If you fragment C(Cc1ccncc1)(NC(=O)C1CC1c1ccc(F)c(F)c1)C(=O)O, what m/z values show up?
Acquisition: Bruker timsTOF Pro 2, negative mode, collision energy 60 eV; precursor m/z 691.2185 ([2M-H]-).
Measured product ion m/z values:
tall (>30%) at m/z 196.058 [C10H8F2NO-] 148.040 [C8H6NO2-] 104.050 [C7H6N-] 92.051 [C6H6N-].
medium (5-30%) at m/z 301.116 [C17H15F2N2O-] 119.060 [C7H7N2-].
short (<5%) at m/z 78.035 [C5H4N-].
CCS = 251.4
